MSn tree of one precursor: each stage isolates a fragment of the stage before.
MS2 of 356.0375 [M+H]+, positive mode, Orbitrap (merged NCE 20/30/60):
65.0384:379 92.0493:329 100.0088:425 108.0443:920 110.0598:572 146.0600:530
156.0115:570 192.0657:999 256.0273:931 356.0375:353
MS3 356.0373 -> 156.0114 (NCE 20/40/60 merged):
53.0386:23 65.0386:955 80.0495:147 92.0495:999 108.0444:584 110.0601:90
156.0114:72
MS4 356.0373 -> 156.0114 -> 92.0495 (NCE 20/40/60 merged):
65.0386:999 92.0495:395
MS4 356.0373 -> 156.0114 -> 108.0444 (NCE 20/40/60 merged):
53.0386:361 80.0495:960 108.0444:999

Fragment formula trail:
C13H14N3O5S2+ -(C7H8N2O3S)-> C6H6NO2S+ -(O2S)-> C6H6N+
C13H14N3O5S2+ -(C7H8N2O3S)-> C6H6NO2S+ -(OS)-> C6H6NO+
Q: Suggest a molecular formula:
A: C13H13N3O5S2
Q: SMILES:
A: C(=O)(O)CCC(=O)Nc1ccc(S(=O)(=O)Nc2nccs2)cc1
Q: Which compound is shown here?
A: succinylsulfathiazole
